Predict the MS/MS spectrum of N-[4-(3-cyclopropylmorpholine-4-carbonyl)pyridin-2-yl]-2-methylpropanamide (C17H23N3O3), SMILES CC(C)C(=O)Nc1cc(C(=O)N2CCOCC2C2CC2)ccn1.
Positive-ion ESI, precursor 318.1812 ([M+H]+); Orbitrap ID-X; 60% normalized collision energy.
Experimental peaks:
|M/Z|RA|Annotation|
|:-:|:-:|:-:|
|43.054|404|C3H7+|
|136.087|819|C7H10N3+|
|164.082|999|C8H10N3O+|
